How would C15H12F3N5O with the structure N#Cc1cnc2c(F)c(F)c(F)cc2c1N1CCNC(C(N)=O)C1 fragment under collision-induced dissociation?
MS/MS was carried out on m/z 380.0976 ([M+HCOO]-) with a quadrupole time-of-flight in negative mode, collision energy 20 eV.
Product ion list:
334.0952 100 C15H11F3N5O-
292.0863 30
236.0468 10
235.0368 13
222.0292 18 C10H3F3N3-
Ion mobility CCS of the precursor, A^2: 178.8
